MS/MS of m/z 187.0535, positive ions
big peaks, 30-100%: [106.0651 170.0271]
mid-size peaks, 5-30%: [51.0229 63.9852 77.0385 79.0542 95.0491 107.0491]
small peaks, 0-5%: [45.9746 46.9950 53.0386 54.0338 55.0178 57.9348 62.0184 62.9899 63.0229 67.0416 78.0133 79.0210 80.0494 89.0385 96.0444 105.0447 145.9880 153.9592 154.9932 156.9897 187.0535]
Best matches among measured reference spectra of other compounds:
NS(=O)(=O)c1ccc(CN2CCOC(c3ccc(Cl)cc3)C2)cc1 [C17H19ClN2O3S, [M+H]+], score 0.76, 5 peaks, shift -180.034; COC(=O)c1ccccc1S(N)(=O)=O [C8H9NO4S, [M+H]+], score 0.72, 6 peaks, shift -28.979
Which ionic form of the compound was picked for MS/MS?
[M+H]+
So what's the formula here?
C7H10N2O2S
Fragment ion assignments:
170.0271 C7H8NO2S+; 106.0651 C7H8N+; 63.9852 H2NOS+
Which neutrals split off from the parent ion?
H3N (ammonia) to 170.0271
What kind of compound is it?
Benzenesulfonamides
SMILES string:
NCc1ccc(S(N)(=O)=O)cc1
What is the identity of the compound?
mafenide
Instrument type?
Orbitrap ID-X, MSn scans merged into one pseudo-MS2
CE:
merged NCE 15/20/40/60
